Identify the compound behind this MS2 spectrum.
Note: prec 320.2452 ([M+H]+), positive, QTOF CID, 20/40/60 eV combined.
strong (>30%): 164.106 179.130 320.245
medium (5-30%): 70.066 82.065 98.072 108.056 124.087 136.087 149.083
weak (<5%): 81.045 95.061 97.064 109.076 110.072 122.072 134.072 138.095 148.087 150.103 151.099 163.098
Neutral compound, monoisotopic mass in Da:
319.2372
Loss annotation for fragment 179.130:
C8H15NO
Elemental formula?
C17H29N5O
Unsaturation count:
6
What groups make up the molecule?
amide, tertiary amine, piperidine, piperazine, pyrazole
Structure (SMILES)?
CCC1CCCCN1C(=O)CN1CCN(c2cc(C)[nH]n2)CC1
Assigned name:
1-(2-ethylpiperidin-1-yl)-2-[4-(5-methyl-1H-pyrazol-3-yl)piperazin-1-yl]ethan-1-one
